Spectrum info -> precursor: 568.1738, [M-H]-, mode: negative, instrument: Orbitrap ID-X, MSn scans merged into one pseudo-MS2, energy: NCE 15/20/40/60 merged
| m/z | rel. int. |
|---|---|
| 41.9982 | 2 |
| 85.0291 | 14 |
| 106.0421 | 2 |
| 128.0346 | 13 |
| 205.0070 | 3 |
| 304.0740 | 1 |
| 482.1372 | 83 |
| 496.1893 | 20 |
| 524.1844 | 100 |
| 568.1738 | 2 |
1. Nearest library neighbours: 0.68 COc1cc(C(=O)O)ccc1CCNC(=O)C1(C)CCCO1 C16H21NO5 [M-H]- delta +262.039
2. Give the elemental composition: C28H31N3O8S
3. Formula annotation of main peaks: 524.1844 C27H30N3O6S-, 496.1893 C26H30N3O5S-, 85.0291 C4H5O2-
4. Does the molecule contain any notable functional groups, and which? carboxylic acid; methoxy; benzene ring; thiophene; pyrimidine
5. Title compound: Firsocostat
6. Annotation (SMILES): COc1ccccc1C(Cn1c(=O)n(C(C)(C)C(=O)O)c(=O)c2c(C)c(-c3ncco3)sc21)OC1CCOCC1
